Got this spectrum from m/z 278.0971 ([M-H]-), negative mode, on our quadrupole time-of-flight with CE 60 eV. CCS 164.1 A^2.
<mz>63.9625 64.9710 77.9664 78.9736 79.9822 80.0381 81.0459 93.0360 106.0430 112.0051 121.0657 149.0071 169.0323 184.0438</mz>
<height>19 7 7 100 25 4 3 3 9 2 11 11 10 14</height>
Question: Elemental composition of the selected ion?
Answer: C13H16N3O2S-
Question: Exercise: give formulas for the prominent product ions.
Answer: 184.0438 C8H10NO2S-; 149.0071 C8H5OS-; 79.9822 H2NO2S-; 78.9736 HNO2S-; 63.9625 O2S-
Question: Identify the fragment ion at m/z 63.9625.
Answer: O2S-
Question: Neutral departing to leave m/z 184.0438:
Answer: C5H6N2
Question: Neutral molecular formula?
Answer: C13H17N3O2S
Question: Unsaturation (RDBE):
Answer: 7
Question: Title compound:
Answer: 2-ethyl-N-[2-(1H-pyrazol-4-yl)ethyl]benzene-1-sulfonamide
Question: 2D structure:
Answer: CCc1ccccc1S(=O)(=O)NCCc1cn[nH]c1
